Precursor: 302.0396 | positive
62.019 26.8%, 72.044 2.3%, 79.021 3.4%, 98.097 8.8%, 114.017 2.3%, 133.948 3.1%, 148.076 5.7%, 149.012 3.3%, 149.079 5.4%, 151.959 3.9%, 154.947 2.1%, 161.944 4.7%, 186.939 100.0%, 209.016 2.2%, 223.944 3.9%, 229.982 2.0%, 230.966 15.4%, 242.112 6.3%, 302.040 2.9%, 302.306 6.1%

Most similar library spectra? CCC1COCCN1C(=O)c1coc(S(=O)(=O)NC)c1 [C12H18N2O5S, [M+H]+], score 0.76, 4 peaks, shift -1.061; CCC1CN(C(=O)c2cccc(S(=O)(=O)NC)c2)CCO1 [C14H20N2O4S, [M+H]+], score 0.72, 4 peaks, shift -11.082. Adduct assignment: [M+H]+. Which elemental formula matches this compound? C12H16BrNO3. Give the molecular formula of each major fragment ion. 230.966 C8H8BrO3+, 186.939 C6H4BrO2+, 148.076 C9H10NO+, 98.097 C6H12N+. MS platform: Orbitrap ID-X. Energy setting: 30% (normalized).
